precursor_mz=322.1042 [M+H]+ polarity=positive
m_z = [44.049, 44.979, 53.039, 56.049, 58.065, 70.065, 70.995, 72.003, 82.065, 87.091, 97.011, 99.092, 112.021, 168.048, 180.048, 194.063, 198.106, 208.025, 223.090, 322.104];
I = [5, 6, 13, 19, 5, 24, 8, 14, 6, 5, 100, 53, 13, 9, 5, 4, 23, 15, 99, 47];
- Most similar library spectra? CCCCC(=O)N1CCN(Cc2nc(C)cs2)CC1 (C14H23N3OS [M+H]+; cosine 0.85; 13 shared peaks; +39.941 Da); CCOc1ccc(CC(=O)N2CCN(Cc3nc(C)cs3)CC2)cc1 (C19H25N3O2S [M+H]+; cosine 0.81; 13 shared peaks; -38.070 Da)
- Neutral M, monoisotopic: 321.0970
- Determine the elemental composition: C15H19N3OS2
- SMILES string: Cc1csc(CN2CCN(C(=O)Cc3cccs3)CC2)n1
- Instrument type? Orbitrap ID-X, MSn scans merged into one pseudo-MS2
- CE: merged NCE 20/30/40/60
